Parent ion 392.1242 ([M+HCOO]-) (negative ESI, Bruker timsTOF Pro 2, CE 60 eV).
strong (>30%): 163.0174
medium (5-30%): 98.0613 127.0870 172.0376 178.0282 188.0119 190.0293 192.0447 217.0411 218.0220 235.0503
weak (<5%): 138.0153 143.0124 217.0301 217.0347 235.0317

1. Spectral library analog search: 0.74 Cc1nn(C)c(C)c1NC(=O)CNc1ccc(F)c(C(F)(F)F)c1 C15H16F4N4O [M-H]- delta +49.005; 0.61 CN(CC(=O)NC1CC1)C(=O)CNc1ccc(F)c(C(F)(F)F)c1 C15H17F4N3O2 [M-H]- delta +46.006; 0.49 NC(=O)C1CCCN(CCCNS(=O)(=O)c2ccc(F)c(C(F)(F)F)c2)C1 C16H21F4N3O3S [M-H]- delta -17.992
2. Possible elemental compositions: C14H18N7O2P (+0.1 ppm), C15H17F4N3O2 (+0.9 ppm), C13H28ClFNO2PS (+2.6 ppm), C10H20F3N5O3S (+6.1 ppm), C21H15F2N3 (+7.5 ppm); 72 CHNOPSFCl formulas within 10 ppm
3. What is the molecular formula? C15H17F4N3O2
4. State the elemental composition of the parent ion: C16H18F4N3O4-
5. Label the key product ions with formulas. 235.0503 C9H7F4N2O-; 192.0447 C8H6F4N-; 178.0282 C7H4F4N-; 172.0376 C8H5F3N-; 163.0174 C7H3F4-; 138.0153 C7H2F2N-; 127.0870 C6H11N2O-; 98.0613 C5H8NO-
6. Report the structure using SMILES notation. C1CC(C(N)=O)CN(C(=O)CNc2ccc(F)c(C(F)(F)F)c2)C1
